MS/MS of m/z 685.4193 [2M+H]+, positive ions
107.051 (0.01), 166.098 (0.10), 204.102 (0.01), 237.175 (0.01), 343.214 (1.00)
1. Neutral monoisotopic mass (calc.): 342.2056
2. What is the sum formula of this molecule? C19H26N4O2
3. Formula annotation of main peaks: 343.214 C19H27N4O2+; 166.098 C8H12N3O+
4. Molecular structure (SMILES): CCn1nc(C)c(NC(=O)N2Cc3ccccc3OC(C)(C)C2)c1C
5. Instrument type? Bruker timsTOF Pro 2
6. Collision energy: 40 eV
7. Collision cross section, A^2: 267.4
